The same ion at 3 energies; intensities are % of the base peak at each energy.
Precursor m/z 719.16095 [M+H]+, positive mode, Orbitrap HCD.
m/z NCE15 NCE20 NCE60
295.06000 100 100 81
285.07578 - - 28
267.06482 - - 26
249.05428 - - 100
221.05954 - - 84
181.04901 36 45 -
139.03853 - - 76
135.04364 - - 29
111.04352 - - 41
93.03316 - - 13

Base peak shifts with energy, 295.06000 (C17H11O5+) first, then 249.05428 (C16H9O3+) at the top of the ramp.
Q: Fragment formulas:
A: 295.06000 C17H11O5+; 285.07578 C16H13O5+; 267.06482 C16H11O4+; 249.05428 C16H9O3+; 221.05954 C15H9O2+; 181.04901 C9H9O4+; 135.04364 C8H7O2+; 111.04352 C6H7O2+
Q: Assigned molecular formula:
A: C36H30O16
Q: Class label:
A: Lignans, neolignans and related compounds > Aryltetralin lignans
Q: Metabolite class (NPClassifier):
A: Shikimates and Phenylpropanoids; Lignans
Q: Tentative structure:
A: O=C(OC(Cc1ccc(O)c(O)c1)C(=O)O)C1=Cc2cc(O)c(O)cc2C(c2ccc(O)c(O)c2)C1C(=O)OC(Cc1ccc(O)c(O)c1)C(=O)O
Q: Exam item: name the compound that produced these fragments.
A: Rabdosiin
